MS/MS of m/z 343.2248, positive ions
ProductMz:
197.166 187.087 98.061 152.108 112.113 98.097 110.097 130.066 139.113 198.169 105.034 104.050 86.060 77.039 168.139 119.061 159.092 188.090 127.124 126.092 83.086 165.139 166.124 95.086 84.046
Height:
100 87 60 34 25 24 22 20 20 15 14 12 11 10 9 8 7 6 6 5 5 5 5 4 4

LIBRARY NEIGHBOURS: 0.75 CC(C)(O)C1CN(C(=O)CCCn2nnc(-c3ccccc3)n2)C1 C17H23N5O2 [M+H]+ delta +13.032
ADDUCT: [M+H]+
FORMULA: C18H26N6O
PRECURSOR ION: C18H27N6O+
FRAGMENTS: 197.166 C11H21N2O+, 152.108 C9H14NO+, 112.113 C7H14N+, 98.097 C6H12N+, 98.061 C5H8NO+
GROUPS: amide, primary amine, benzene ring, pyrrolidine
SMILES: CC1CN(C(=O)CCCn2nnc(-c3ccccc3)n2)CC1(C)CN
NAME: 1-[(3R,4S)-3-(aminomethyl)-3,4-dimethylpyrrolidin-1-yl]-4-(5-phenyl-2H-1,2,3,4-tetrazol-2-yl)butan-1-one
INSTRUMENT: Bruker timsTOF Pro 2
COLLISION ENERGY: 60 eV
CCS: 180.2
